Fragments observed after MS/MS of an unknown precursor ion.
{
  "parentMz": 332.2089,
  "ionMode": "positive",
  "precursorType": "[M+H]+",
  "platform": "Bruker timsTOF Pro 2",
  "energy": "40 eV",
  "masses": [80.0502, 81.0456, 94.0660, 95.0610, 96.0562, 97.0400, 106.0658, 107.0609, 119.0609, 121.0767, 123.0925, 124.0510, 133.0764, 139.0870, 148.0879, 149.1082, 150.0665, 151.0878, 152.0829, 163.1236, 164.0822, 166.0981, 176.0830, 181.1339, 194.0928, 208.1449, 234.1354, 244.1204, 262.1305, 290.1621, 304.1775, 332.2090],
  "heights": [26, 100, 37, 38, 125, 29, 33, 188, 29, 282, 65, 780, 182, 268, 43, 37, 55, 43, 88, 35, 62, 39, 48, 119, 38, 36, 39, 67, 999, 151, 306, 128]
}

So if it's [M+H]+, the molecule itself is 332.2089 - 1.0073 = 331.2016 Da.
Searched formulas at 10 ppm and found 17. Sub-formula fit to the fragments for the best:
C14H26FN5O3 -1.0 ppm, 61%
C17H25N5O2 +2.4 ppm, 100%
C15H30N3O3P -2.6 ppm, 54%
C12H26ClN9 +5.0 ppm, 87%
Result: C17H25N5O2 explains the most MS/MS signal at +2.4 ppm, RDBE 8.
Breaking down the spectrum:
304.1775 C15H22N5O2+, loss of ethylene (C2H4)
262.1305 C12H16N5O2+, loss of C5H10
139.0870 C7H11N2O+, loss of C10H15N3O
124.0510 C5H6N3O+, loss of C12H20N2O
121.0767 C7H9N2+, loss of C10H17N3O2
Structural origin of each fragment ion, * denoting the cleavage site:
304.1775 *Oc1cncc(N2CC(CO)C(c3cnn(C(C)C)c3)C2)n1
262.1305 *Oc1cncc(N2CC(CO)C(c3cnn(*)c3)C2)n1
121.0767 *C(*)c1cnn(C(C)C)c1
Identified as CCOc1cncc(N2CC(CO)C(c3cnn(C(C)C)c3)C2)n1 (molecular formula C17H25N5O2).
